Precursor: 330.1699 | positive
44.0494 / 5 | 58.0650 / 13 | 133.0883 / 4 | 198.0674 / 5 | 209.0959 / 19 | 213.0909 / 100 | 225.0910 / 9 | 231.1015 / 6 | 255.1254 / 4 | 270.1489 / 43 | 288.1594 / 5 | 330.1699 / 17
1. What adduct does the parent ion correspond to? [M+H]+
2. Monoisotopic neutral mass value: 329.1627
3. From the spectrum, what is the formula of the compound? C19H23NO4
4. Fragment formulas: 288.1594 C17H22NO3+; 270.1489 C17H20NO2+; 231.1015 C14H15O3+; 225.0910 C15H13O2+; 213.0909 C14H13O2+; 209.0959 C15H13O+; 58.0650 C3H8N+; 44.0494 C2H6N+
5. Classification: Amaryllidaceae alkaloids
6. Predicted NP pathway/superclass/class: Alkaloids / Tyrosine alkaloids / Amarylidaceae alkaloids
7. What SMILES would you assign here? COc1ccc2c3c1OC1CC(OC(C)=O)C=CC31CCN(C)C2
8. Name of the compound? O-Acetylgalanthamine
9. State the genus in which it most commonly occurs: Narcissus
10. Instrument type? Orbitrap ID-X
11. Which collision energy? NCE 30
